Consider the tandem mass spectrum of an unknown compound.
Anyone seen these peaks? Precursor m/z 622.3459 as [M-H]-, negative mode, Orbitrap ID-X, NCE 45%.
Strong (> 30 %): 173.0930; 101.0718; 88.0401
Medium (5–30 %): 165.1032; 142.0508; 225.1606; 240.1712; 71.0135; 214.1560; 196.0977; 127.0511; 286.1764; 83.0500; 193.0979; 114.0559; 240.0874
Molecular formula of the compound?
C30H49N5O9
What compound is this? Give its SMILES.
CCC(C)C1NC(=O)C2CCCN2C(=O)C(CC(C)C(=O)O)OC(=O)CCNC(=O)C(C)N(C)C(=O)C(C(C)C)N(C)C1=O
Name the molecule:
Destruxin D
